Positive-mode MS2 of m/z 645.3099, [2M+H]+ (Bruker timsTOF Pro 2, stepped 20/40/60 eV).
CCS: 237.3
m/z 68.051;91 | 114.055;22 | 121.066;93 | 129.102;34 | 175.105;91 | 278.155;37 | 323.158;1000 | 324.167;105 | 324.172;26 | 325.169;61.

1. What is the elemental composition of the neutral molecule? C16H22N2O5
2. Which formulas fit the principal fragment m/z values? 323.158 C16H23N2O5+, 129.102 C6H13N2O+, 121.066 C8H9O+, 68.051 C4H6N+
3. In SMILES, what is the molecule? COc1ccc(CC(=O)N2CC(O)C(N(C)CC(=O)O)C2)cc1
